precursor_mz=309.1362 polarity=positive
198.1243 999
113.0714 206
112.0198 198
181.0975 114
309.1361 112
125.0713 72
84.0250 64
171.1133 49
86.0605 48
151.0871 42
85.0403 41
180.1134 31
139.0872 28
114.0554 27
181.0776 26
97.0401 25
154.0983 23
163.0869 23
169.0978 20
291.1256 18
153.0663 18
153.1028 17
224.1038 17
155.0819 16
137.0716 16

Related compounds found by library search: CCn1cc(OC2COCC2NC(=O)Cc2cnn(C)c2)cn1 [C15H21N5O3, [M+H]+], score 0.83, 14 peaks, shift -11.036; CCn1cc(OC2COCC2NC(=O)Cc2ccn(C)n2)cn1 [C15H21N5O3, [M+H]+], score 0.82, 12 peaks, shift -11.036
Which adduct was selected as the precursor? [M+H]+
Formulas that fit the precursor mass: C14H17FN4O3 (+1.5 ppm), C13H21FO7 (+5.8 ppm), C14H26ClO3P (-6.1 ppm), C14H20ClF3N2 (+7.2 ppm); 34 CHNOPSFCl formulas within 10 ppm
Elemental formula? C14H17FN4O3
Assign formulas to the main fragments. 181.0975 C9H13N2O2+, 113.0714 C5H9N2O+, 112.0198 C5H3FNO+
Rings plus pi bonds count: 8
Best-matching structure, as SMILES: n1(CC)cc(OC2COCC2NC(=O)c2cc(F)c[nH]2)cn1
Instrument: Bruker timsTOF Pro 2
Which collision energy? stepped 20/40/60 eV
CCS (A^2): 170.7
